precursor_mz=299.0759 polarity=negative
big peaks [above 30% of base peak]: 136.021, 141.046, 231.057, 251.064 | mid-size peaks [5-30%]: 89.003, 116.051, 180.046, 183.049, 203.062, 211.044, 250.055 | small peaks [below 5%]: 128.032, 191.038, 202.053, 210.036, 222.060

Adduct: [M-H]-
Candidate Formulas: C15H10F2N4O (+3.0 ppm), C11H15F3O6 (+3.7 ppm), C15H18F2S2 (+4.6 ppm), C9H13ClN8O2 (-6.1 ppm), C12H23Cl2O2P (+6.3 ppm); 49 CHNOPSFCl formulas within 10 ppm
Formula: C15H10F2N4O
Fragments: 210.036 C13H5FNO-; 136.021 C7H3FNO-; 128.032 C6H4F2N-
Rdbe: 12
Smiles: O=C(Nc1ccc(F)cc1F)c1cccc(-n2ccnn2)c1
Name: N-(2,4-difluorophenyl)-3-(1H-1,2,3-triazol-1-yl)benzamide
Instrument: Bruker timsTOF Pro 2
Collision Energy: 40 eV
Ccs: 166.2
